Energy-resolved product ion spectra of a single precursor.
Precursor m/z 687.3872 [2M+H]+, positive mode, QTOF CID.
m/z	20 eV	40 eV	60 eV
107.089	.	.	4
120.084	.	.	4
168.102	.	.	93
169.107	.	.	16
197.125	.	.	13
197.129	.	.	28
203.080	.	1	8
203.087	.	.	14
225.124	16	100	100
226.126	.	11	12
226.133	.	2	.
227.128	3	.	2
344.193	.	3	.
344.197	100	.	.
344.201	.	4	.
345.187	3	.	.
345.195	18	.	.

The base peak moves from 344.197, C19H26N3O3+, at the lowest energy to 225.124, C11H17N2O3+, at the highest.
Question: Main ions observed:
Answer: 344.197 C19H26N3O3+, 225.124 C11H17N2O3+, 197.129 C10H17N2O2+, 168.102 C9H14NO2+
Question: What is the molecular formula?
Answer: C19H25N3O3
Question: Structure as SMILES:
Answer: O=C(NCC(=O)N1CCc2ccccc21)N1CCC2(CCOCC2)C1
